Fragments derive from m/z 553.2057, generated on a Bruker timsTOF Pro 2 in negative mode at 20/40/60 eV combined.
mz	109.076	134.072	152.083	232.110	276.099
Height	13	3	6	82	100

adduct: [2M-H]-
formula: C13H15N3O4
groups: carboxylic acid, amide, furan, pyrazole
smiles: n1[nH]c(C(C)C)cc1C(=O)NCc1ccc(C(=O)O)o1
name: 5-({[5-(propan-2-yl)-1H-pyrazol-3-yl]formamido}methyl)furan-2-carboxylic acid
